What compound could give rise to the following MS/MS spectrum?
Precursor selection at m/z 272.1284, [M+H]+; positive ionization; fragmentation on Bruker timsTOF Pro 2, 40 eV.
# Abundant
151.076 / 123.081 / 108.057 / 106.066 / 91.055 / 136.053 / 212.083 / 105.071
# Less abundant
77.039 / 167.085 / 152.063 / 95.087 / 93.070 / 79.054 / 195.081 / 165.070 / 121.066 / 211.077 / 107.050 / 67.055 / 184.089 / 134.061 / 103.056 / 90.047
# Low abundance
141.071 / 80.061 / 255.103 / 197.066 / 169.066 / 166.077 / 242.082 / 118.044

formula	C16H17NO3
smiles	COc1cc(C)ccc1OCc1ccc(C(N)=O)cc1
